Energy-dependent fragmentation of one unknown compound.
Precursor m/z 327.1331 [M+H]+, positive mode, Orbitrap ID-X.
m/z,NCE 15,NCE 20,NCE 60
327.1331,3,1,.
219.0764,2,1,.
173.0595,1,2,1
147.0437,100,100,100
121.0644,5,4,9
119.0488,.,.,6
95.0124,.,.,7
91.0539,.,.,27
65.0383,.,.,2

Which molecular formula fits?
C18H18N2O4
SMILES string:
C(=O)(NCc1ccc(OC)cc1)NCc1ccc(-c2ccco2)o1
